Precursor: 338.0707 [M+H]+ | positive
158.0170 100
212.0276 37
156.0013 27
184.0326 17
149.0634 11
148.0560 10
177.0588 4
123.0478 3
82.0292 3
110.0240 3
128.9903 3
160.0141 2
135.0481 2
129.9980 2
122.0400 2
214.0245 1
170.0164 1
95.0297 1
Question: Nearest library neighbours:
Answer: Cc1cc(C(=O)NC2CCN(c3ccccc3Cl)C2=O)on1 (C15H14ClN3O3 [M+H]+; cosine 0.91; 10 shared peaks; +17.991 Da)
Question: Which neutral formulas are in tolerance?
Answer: C15H13ClFN3O3 (+1.4 ppm), C10H14Cl2FN7O (+4.0 ppm), C9H11F3N7O2P (-8.8 ppm); 92 CHNOPSFCl formulas within 10 ppm
Question: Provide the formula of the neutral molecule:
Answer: C15H13ClFN3O3
Question: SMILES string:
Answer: N1(c2ccc(F)c(Cl)c2)CCC(NC(=O)c2cc(C)no2)C1=O
Question: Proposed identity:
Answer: N-[1-(3-chloro-4-fluorophenyl)-2-oxopyrrolidin-3-yl]-3-methyl-1,2-oxazole-5-carboxamide
Question: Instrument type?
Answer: Bruker timsTOF Pro 2
Question: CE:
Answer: 40 eV
Question: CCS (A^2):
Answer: 179.3
